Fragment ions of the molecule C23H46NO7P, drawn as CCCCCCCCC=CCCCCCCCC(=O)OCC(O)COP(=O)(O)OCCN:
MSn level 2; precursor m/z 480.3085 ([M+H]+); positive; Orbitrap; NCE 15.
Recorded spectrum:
44.049:221 62.060:311 216.063:35 308.295:31 339.289:999 419.256:56 462.298:195 480.308:223
